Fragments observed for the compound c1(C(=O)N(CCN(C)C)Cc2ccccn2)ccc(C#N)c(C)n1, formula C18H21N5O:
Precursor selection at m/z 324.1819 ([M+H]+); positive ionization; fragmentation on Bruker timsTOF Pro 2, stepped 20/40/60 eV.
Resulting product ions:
324.182 [16]
279.124 [100]
261.114 [6]
222.102 [3]
145.040 [5]
134.084 [7]
133.076 [3]
119.061 [8]
117.045 [53]
92.049 [27]
90.034 [10]
72.081 [4]
Ion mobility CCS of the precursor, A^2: 176.4
